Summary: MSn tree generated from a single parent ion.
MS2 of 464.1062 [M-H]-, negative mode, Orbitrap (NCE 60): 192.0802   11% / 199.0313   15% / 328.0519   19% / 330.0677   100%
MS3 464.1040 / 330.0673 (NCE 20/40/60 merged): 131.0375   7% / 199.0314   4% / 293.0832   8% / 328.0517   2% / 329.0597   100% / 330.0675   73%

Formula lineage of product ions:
C29H19ClNO3-, minus C8H6O2 gives C21H13ClNO-
FORMULA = C29H20ClNO3
SMILES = O=C(O)c1cccc(CN2C(=O)C(=C(c3ccccc3)c3ccc(Cl)cc3)c3ccccc32)c1
